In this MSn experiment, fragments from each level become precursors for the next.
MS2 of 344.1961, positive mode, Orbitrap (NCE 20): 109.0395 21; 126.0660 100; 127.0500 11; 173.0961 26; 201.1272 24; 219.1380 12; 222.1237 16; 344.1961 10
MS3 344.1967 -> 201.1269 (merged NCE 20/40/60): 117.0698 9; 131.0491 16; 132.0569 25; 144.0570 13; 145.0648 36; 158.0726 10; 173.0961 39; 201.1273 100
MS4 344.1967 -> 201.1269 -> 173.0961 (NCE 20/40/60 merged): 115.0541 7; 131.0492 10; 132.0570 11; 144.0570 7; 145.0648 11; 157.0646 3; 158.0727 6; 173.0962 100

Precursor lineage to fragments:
C19H26N3O3+ -(C5H9N3O2)-> C14H17O+ -(C2H4)-> C12H13O+
1. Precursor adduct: [M+H]+
2. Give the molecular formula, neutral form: C19H25N3O3
3. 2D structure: CCOc1ccc(C2(CNC(=O)c3ccn(C)n3)CCOCC2)cc1
